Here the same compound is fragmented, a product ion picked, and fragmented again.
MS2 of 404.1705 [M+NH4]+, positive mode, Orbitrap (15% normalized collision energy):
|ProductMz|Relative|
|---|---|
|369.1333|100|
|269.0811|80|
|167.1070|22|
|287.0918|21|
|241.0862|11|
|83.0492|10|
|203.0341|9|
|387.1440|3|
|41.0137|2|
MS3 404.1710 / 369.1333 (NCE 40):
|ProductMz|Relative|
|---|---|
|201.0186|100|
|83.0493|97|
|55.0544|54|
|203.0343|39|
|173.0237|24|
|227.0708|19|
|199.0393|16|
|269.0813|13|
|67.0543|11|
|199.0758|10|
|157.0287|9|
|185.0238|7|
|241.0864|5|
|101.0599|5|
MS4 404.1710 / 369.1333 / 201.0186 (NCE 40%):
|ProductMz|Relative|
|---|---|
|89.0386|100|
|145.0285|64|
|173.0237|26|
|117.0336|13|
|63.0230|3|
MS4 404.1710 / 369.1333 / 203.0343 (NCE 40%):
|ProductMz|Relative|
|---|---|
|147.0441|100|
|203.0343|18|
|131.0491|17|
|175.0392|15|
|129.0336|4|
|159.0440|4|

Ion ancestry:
C21H26NO7+, minus H5NO gives C21H21O6+, minus C10H16O2 gives C11H5O4+
C21H26NO7+, minus H5NO gives C21H21O6+, minus C10H14O2 gives C11H7O4+
Formula	C21H22O7
Smiles	o1c(=O)ccc2cc3ccoc3c(OCC(OC(=O)C(C)=CC)C(C)(C)O)c12
Name	Tomasin
